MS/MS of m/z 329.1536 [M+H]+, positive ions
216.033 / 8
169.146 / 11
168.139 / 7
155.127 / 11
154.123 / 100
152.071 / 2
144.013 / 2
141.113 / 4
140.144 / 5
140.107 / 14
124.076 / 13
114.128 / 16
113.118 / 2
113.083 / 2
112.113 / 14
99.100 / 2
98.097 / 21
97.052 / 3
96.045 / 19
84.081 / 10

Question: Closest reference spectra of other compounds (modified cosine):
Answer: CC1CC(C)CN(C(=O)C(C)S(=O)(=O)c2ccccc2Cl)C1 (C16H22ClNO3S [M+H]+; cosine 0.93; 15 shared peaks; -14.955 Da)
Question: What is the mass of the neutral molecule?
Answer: 328.1457
Question: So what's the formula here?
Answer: C15H24N2O4S
Question: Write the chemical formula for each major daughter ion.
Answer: 154.123 C9H16NO+; 98.097 C6H12N+; 96.045 C5H6NO+
Question: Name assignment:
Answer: 1-(3,5-dimethylpiperidin-1-yl)-2-[(5-methyl-1,2-oxazol-3-yl)methanesulfonyl]propan-1-one
Question: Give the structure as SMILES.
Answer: Cc1cc(CS(=O)(=O)C(C)C(=O)N2CC(C)CC(C)C2)no1
Question: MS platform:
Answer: Bruker timsTOF Pro 2
Question: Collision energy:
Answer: 40 eV
Question: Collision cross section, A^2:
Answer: 171.6
